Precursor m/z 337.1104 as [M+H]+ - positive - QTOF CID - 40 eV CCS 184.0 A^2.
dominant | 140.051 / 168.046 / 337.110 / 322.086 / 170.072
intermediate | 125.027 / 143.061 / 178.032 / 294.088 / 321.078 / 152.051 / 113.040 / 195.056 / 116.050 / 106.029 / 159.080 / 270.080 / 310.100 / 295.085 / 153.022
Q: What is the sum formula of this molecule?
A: C18H13FN4O2
Q: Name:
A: 7-fluoro-6-methoxy-4-[4-(1H-pyrazol-1-yl)phenoxy]quinazoline
Q: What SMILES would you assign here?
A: COc1cc2c(Oc3ccc(-n4cccn4)cc3)ncnc2cc1F
